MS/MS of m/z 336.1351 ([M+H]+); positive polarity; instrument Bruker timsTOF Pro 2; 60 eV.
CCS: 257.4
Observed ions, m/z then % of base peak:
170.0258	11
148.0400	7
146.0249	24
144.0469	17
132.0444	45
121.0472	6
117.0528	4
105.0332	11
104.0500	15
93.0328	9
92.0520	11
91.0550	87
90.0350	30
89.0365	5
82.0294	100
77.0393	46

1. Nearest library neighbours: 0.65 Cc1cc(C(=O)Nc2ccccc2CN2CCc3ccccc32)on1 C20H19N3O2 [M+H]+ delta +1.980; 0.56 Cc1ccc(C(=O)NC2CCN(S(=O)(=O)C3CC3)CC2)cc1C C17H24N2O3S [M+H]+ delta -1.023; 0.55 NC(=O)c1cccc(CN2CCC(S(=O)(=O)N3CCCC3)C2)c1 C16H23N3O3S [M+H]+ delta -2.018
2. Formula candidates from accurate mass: C17H22NO4P (-2.5 ppm), C19H17N3O3 (+2.5 ppm), C13H25ClF3NOS (-5.7 ppm), C12H22FN5OS2 (+8.5 ppm); 60 CHNOPSFCl formulas within 10 ppm
3. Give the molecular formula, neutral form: C19H17N3O3
4. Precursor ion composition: C19H18N3O3+
5. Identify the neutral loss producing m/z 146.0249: C11H14N2O
6. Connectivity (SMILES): n1oc(C(=O)Nc2ccccc2C(=O)NCc2ccccc2)cc1C
7. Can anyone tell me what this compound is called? N-[2-(benzylcarbamoyl)phenyl]-3-methyl-1,2-oxazole-5-carboxamide
